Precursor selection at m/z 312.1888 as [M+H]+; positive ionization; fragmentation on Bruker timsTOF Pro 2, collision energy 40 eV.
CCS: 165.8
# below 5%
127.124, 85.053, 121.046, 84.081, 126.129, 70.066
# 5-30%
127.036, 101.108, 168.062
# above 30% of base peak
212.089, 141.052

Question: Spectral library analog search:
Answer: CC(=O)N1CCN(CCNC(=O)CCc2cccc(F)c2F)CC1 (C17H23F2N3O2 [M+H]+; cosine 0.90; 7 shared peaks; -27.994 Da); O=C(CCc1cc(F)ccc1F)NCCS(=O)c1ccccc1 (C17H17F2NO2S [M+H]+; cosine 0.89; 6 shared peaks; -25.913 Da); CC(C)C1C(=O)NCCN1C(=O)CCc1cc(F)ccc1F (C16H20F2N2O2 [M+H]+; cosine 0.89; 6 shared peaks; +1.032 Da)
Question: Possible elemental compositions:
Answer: C18H27ClFN (-0.3 ppm), C13H24F3N3O2 (-1.7 ppm), C16H23F2N3O (+1.9 ppm); 18 CHNOPSFCl formulas within 10 ppm
Question: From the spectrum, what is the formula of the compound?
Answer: C16H23F2N3O
Question: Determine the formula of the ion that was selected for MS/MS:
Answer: C16H24F2N3O+
Question: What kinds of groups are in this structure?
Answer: amide, tertiary amine, benzene ring, piperazine, aryl fluoride
Question: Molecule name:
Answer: 3-(2,3-difluorophenyl)-N-[2-(4-methylpiperazin-1-yl)ethyl]propanamide
Question: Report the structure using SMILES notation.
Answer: CN1CCN(CCNC(=O)CCc2cccc(F)c2F)CC1
